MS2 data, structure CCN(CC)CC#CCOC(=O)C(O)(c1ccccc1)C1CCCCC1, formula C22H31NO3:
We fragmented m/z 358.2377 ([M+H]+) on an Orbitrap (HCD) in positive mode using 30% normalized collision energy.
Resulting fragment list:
+++, above 30% of base peak at m/z 358.2369 [C22H32NO3+], 142.1220 [C8H16NO+], 124.1115 [C8H14N+], 105.0329 [C7H5O+], 97.0279 [C5H5O2+], 82.0646 [C5H8N+], 72.0803 [C4H10N+], 54.0335 [C3H4N+].
